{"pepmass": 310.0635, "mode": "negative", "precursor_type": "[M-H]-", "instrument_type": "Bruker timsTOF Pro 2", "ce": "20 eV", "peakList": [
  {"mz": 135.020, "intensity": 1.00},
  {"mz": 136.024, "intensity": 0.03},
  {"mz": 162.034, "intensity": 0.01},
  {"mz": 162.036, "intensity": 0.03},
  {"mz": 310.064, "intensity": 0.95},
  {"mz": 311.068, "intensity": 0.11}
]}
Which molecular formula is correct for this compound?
C16H10FN3O3
Major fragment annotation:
162.036 C9H5FNO-; 135.020 C6H3N2O2-
Structure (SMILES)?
O=c1oc2cccnc2n1Cc1ncc(-c2ccc(F)cc2)o1
Which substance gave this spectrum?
3-{[5-(4-fluorophenyl)-1,3-oxazol-2-yl]methyl}-2H,3H-[1,3]oxazolo[4,5-b]pyridin-2-one
